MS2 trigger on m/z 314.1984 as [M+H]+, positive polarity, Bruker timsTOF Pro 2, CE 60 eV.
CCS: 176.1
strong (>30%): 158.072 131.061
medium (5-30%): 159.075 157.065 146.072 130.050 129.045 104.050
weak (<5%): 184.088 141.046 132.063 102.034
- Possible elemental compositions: C15H28N3O2P (-2.5 ppm), C17H23N5O (+2.8 ppm), C11H25F2N5O3 (-4.5 ppm), C13H29ClFN3O2 (-6.7 ppm); 16 CHNOPSFCl formulas within 10 ppm
- What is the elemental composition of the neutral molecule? C17H23N5O
- Formula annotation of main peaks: 158.072 C9H8N3+; 131.061 C8H7N2+; 129.045 C8H5N2+
- Structure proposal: O=C(NCC)N(C)C1CCN(c2ncnc3ccccc23)CC1
- Proper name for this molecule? 3-ethyl-1-methyl-1-[1-(quinazolin-4-yl)piperidin-4-yl]urea
